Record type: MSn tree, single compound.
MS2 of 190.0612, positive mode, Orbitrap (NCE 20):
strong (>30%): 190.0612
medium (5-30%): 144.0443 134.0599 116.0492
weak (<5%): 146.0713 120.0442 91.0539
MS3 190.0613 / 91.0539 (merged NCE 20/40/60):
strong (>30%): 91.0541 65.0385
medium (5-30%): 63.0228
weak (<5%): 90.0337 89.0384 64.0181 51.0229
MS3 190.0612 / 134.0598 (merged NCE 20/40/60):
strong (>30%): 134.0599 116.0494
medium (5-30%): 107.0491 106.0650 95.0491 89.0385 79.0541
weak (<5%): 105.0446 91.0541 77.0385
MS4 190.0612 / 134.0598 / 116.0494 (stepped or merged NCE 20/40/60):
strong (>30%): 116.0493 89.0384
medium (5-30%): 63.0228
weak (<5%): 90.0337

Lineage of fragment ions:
C9H8N3O2+, minus CN2O gives C8H8NO+, minus H2O gives C8H6N+
Question: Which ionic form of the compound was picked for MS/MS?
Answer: [M+H]+
Question: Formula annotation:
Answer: C9H7N3O2
Question: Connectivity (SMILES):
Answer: O=C(O)c1ccccc1-n1ccnn1
Question: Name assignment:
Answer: 2-(1H-1,2,3-TRIAZOL-1-YL)BENZOIC ACID
